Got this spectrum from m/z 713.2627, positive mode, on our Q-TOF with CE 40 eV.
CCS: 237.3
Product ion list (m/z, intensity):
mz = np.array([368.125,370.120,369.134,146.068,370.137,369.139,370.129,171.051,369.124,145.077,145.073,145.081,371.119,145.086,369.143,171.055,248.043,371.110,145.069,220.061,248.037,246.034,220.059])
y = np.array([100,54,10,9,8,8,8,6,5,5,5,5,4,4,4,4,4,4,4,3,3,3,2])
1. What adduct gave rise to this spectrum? [2M+Na]+
2. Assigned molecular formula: C17H20ClN5O
3. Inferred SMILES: C1CN(c2ncccc2Cl)CC1NC(=O)NCc1ncccc1C
